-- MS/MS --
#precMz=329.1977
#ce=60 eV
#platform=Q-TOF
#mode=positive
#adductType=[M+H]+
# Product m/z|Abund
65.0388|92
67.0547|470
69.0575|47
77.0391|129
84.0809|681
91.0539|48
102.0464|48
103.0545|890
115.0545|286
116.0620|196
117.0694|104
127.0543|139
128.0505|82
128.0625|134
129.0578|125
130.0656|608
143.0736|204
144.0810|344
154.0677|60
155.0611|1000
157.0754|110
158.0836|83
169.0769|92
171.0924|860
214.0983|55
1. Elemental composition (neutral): C18H24N4O2
2. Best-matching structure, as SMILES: COC1(CNC(=O)NCc2cccc(-c3cnn(C)c3)c2)CCC1
